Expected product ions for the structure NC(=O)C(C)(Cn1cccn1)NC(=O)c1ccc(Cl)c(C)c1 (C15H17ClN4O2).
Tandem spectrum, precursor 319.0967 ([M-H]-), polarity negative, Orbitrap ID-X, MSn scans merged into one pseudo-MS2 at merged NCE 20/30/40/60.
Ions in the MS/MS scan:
Product m/z | I(rel) (%)
41.9982 | 30
67.0297 | 69
125.0163 | 14
150.0668 | 5
167.0268 | 31
168.0217 | 22
193.0298 | 2
208.0531 | 34
220.0407 | 2
276.0902 | 3
301.0857 | 3
319.0962 | 100
